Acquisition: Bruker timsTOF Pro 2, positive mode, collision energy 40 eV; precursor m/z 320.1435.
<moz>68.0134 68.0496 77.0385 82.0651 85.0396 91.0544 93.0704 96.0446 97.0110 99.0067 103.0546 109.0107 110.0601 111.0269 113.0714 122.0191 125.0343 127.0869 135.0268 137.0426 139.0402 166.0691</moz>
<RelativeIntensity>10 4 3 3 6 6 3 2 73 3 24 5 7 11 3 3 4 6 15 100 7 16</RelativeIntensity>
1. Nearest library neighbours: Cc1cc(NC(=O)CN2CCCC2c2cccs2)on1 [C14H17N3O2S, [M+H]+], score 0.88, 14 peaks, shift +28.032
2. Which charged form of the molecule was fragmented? [M+H]+
3. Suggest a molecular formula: C16H21N3O2S
4. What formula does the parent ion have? C16H22N3O2S+
5. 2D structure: CC(C)c1cc(NC(=O)CN2CCCC2c2cccs2)on1
